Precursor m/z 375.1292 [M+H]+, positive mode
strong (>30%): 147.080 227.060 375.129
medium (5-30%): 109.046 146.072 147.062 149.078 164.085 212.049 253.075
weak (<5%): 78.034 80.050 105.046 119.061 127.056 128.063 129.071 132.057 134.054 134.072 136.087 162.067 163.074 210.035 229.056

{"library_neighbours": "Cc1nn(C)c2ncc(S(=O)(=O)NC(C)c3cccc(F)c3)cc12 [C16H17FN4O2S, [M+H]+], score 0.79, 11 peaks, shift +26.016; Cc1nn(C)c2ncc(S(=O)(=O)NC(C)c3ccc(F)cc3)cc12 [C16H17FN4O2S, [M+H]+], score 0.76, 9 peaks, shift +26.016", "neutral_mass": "374.1213", "formula": "C18H19FN4O2S", "fragments": "253.075 C10H13N4O2S+; 149.078 C10H10F+; 147.062 C10H8F+; 134.054 C9H7F+; 109.046 C7H6F+", "smiles": "Cc1nn(C)c2ncc(S(=O)(=O)NC3CC(c4cccc(F)c4)C3)cc12", "name": "1,3-dimethyl-N-[(1r,3r)-3-(3-fluorophenyl)cyclobutyl]-1H-pyrazolo[3,4-b]pyridine-5-sulfonamide", "instrument": "Bruker timsTOF Pro 2", "collision_energy": "stepped 20/40/60 eV", "ccs": "195.2"}
